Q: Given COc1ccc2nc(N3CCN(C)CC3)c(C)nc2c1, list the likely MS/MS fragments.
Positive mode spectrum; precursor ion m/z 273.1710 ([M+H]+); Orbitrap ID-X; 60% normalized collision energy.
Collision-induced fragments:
major	173.0713, 173.0947, 216.1132
moderate	58.0651, 95.0491, 97.0076, 104.0494, 117.0209, 189.1023, 201.0896
